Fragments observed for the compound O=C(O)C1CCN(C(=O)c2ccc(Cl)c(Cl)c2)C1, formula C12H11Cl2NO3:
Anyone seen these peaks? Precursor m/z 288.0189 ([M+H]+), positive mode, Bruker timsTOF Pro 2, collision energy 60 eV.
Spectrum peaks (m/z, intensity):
74.015 (13, C6H2+), 108.984 (69, C6H2Cl+), 144.961 (100, C6H3Cl2+), 172.962 (24)
